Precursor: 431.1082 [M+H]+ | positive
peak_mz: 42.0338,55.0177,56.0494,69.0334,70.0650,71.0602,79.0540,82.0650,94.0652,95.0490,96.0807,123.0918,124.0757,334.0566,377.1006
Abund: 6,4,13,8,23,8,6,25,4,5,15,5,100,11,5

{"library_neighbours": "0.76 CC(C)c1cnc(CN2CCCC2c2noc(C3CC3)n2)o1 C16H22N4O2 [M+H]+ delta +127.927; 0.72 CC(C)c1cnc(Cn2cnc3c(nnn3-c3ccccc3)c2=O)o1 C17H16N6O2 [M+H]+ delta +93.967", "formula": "C21H17ClF2N4O2", "fragments": "124.0757 C7H10NO+, 82.0650 C5H8N+, 70.0650 C4H8N+", "smiles": "C=CC(=O)N1CCN(c2ncnc3c(F)c(-c4c(O)cccc4F)c(Cl)cc23)CC1", "instrument": "Orbitrap ID-X", "collision_energy": "NCE 45"}
